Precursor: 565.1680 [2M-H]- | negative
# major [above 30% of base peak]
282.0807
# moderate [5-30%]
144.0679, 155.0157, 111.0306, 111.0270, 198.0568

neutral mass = 283.0878
formula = C13H17NO4S
fragments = 282.0807 C13H16NO4S-, 144.0679 C6H10NO3-, 111.0270 C6H7S-
smiles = CC(C(=O)N1CCOC(CC(=O)O)C1)c1cccs1
name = 2-{4-[2-(thiophen-2-yl)propanoyl]morpholin-2-yl}acetic acid
instrument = Bruker timsTOF Pro 2
collision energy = 20/40/60 eV combined
ccs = 226.8
